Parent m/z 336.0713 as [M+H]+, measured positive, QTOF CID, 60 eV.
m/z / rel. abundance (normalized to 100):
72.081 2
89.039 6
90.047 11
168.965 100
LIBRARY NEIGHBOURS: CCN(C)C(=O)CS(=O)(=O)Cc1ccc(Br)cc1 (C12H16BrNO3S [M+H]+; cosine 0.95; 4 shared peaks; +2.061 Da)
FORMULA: C15H18BrN3O
PRECURSOR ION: C15H19BrN3O+
FRAGMENTS: 168.965 C7H6Br+, 90.047 C7H6+, 89.039 C7H5+
SMILES: CC(CNC(=O)Cc1ccc(Br)cc1)Cn1ccnc1
